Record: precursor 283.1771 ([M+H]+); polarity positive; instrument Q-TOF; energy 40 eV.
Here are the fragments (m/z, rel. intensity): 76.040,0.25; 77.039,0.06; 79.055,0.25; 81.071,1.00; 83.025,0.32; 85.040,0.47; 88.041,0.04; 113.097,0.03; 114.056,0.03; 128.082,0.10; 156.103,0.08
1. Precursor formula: C13H23N4O3+
2. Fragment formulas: 156.103 C8H14NO2+, 128.082 C5H10N3O+, 114.056 C5H8NO2+, 85.040 C3H5N2O+, 83.025 C3H3N2O+, 81.071 C6H9+, 79.055 C6H7+, 77.039 C6H5+
3. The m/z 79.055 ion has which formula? C6H7+
4. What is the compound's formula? C13H22N4O3
5. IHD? 5
6. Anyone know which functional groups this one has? methoxy; urea
7. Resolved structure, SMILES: N(C)(Cc1nc(C)no1)C(=O)NC1CCCC(OC)C1
8. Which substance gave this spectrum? 1-(3-methoxycyclohexyl)-3-methyl-3-[(3-methyl-1,2,4-oxadiazol-5-yl)methyl]urea
